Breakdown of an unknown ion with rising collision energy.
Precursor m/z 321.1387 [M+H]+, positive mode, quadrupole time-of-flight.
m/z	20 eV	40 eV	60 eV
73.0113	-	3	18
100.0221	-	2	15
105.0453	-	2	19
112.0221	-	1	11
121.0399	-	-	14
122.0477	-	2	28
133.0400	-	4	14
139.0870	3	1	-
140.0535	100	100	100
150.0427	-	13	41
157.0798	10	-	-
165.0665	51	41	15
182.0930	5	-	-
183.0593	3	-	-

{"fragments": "165.0665 C8H9N2O2+, 150.0427 C7H6N2O2+, 140.0535 C7H10NS+, 133.0400 C7H5N2O+, 122.0477 C6H6N2O+, 121.0399 C6H5N2O+, 105.0453 C6H5N2+, 100.0221 C4H6NS+", "formula": "C15H20N4O2S", "smiles": "COc1ccc(NC(=O)NC(C)(C)c2nc(C)cs2)c(C)n1"}
